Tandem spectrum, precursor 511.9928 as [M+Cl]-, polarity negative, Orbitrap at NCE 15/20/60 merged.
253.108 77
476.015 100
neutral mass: 477.0229
formula: C20H14Cl2FN5O2S
fragments: 476.015 C20H13Cl2FN5O2S-
smiles: CS(=O)(=O)Nc1cc(-c2ccc3ncnc(Nc4ccc(F)c(Cl)c4)c3c2)cnc1Cl
